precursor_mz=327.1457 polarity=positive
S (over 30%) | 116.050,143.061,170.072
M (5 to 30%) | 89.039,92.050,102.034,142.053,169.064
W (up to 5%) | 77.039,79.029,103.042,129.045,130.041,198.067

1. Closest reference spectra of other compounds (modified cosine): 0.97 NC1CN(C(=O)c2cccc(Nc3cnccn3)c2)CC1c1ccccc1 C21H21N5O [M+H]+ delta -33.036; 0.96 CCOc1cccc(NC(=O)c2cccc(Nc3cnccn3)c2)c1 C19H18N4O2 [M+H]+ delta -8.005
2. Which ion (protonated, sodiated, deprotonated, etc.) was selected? [M+H]+
3. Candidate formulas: C17H18N4O3 (+1.6 ppm), C9H19F5N4O3 (+2.1 ppm), C10H15FN10O2 (+6.4 ppm), C12H16F2N8O (-9.5 ppm), C15H28Cl2O3 (-9.6 ppm); 46 CHNOPSFCl formulas within 10 ppm
4. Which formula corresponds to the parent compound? C17H18N4O3
5. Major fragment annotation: 170.072 C10H8N3+, 169.064 C12H9O+, 143.061 C9H7N2+, 116.050 C8H6N+, 102.034 C7H4N+
6. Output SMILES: O=C(O)C1CCCN(C(=O)c2cccc(Nc3cnccn3)c2)C1
7. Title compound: 1-{3-[(pyrazin-2-yl)amino]benzoyl}piperidine-3-carboxylic acid
8. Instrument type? Bruker timsTOF Pro 2
9. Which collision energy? 60 eV
10. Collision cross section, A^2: 174.6
